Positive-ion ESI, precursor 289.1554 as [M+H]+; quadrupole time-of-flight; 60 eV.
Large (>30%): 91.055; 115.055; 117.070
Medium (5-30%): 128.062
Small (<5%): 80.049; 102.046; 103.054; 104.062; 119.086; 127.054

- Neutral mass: 288.1474
- Molecular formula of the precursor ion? C16H21N2O3+
- Characteristic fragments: 91.055 = benzyl/tropylium
- What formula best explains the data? C16H20N2O3
- Double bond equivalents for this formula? 8
- Elucidated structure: O=C(NCc1cccc2c1CCOC2)N1CC2CC2(O)C1
